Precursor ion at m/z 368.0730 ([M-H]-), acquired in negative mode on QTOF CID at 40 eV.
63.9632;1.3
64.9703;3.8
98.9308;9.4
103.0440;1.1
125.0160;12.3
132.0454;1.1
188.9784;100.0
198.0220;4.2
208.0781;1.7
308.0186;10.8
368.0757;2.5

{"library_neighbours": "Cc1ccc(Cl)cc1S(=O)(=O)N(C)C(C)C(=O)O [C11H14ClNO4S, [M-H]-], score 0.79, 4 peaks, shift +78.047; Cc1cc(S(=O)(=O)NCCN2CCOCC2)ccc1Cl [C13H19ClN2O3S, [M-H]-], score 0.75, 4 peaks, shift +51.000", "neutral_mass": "369.0802", "candidate_formulas": "C17H20ClNO4S (+0.3 ppm), C16H12FN7OS (-1.4 ppm), C10H22F2NO7PS (-5.4 ppm), C9H19Cl2F2N5O4 (+5.6 ppm), C13H16ClN7O2S (+7.6 ppm); 132 CHNOPSFCl formulas within 10 ppm", "formula": "C17H20ClNO4S", "fragments": "198.0220 C8H8NO3S-; 188.9784 C7H6ClO2S-; 125.0160 C7H6Cl-; 64.9703 HO2S-", "smiles": "COCC(NS(=O)(=O)c1cc(C)ccc1Cl)c1cccc(OC)c1", "name": "2-chloro-N-[2-methoxy-1-(3-methoxyphenyl)ethyl]-5-methylbenzene-1-sulfonamide"}
